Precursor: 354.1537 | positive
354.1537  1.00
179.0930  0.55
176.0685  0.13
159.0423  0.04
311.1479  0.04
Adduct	[M+H]+
Formula	C16H18F3N5O
Smiles	C(F)(F)(F)c1ccccc1CNC(=O)Nc1cc2n(n1)CCN(C)C2
Instrument	Orbitrap ID-X
Collision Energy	20% (normalized)
